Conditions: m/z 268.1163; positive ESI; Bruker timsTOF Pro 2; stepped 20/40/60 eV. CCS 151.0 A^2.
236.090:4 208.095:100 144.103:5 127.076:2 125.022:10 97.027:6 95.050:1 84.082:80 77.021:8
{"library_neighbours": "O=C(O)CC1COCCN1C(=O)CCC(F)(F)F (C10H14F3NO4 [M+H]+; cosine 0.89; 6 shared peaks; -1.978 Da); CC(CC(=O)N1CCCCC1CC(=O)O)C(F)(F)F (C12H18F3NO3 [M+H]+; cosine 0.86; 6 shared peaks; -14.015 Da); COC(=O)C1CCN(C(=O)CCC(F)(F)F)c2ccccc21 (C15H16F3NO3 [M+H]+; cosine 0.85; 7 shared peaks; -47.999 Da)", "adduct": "[M+H]+", "formula": "C11H16F3NO3", "fragments": "236.090 C10H13F3NO2+; 208.095 C9H13F3NO+; 144.103 C7H14NO2+; 125.022 C4H4F3O+; 97.027 C3H4F3+; 84.082 C5H10N+; 77.021 C3H3F2+", "smiles": "COC(=O)C1(NC(=O)CCC(F)(F)F)CCCC1", "name": "methyl 1-(4,4,4-trifluorobutanamido)cyclopentane-1-carboxylate"}
